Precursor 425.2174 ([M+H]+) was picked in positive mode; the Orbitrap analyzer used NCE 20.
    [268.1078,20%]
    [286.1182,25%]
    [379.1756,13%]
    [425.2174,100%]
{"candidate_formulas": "C16H25FN10O3 (+1.4 ppm), C23H28N4O4 (-2.2 ppm), C15H30ClFN8O3 (-2.9 ppm), C16H34ClN6O3P (-4.1 ppm), C11H25F5N10O2 (+4.5 ppm); 56 CHNOPSFCl formulas within 5 ppm", "formula": "C23H28N4O4", "precursor_ion": "C23H29N4O4+", "fragments": "379.1756 C21H23N4O3+; 268.1078 C15H14N3O2+", "smiles": "CCOC(=O)C1CCCN(C(=O)c2cc3c(=O)n(CC(C)C)c4ccccc4n3n2)C1", "name": "ETHYL 1-[5-(2-METHYLPROPYL)-4-OXO-4H,5H-PYRAZOLO[1,5-A]QUINOXALINE-2-CARBONYL]PIPERIDINE-3-CARBOXYLATE"}
